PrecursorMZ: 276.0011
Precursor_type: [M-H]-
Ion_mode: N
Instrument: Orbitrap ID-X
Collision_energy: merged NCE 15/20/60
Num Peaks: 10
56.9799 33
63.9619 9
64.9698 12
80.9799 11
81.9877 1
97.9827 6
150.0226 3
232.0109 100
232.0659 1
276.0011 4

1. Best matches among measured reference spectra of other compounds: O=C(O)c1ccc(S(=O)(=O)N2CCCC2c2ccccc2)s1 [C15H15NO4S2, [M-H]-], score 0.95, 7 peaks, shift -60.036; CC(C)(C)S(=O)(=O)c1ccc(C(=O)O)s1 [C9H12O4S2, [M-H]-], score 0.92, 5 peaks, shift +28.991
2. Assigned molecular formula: C9H11NO5S2
3. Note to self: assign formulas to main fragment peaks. 232.0109 C8H10NO3S2-, 80.9799 C4HS-, 64.9698 HO2S-
4. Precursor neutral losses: CO2 (carbon dioxide) to 232.0109
5. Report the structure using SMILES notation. O=C(O)c1ccc(S(=O)(=O)N2CCOCC2)s1
